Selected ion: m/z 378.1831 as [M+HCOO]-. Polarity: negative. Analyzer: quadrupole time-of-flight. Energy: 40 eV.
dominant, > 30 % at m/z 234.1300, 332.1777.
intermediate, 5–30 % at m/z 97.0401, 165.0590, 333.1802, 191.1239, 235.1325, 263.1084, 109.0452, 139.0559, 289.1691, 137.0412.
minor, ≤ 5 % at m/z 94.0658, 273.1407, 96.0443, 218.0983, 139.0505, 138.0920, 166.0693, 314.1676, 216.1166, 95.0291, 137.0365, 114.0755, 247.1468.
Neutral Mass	333.1853
Precursor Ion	C19H25FN3O4-
Neutral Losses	CH2O2 (formic acid from the adduct) to 332.1777
Formula	C18H24FN3O2
Rdbe	8
Groups	amide, lactam, tertiary amine, benzene ring, piperazine, aryl fluoride
Name	N-[cyclopentyl(4-fluorophenyl)methyl]-2-(3-oxopiperazin-1-yl)acetamide
Smiles	O=C1CN(CC(=O)NC(c2ccc(F)cc2)C2CCCC2)CCN1
